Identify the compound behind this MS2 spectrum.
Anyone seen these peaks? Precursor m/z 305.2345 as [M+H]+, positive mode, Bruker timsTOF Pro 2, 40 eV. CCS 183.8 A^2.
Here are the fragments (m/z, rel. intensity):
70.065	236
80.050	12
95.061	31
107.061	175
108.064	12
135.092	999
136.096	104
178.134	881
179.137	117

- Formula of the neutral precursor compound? C17H28N4O
- Proposed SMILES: Cc1n[nH]cc1C1CCN(CC(=O)N2CCCCC2C)CC1
